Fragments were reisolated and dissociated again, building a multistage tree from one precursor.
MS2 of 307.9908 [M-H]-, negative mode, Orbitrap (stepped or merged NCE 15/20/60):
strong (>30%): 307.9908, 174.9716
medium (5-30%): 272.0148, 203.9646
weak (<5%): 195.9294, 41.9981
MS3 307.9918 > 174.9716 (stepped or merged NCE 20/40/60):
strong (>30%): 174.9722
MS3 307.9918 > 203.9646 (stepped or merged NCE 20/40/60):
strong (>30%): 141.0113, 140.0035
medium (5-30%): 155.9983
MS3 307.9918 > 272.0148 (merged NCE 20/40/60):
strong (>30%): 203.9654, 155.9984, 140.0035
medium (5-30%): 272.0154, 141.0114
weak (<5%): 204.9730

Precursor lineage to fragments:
C11H12Cl2NO3S- -(ClH)-> C11H11ClNO3S-
{"formula": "C11H13Cl2NO3S", "smiles": "Cc1ccc(Cl)c(S(=O)(=O)NC(=O)C(C)C)c1Cl"}
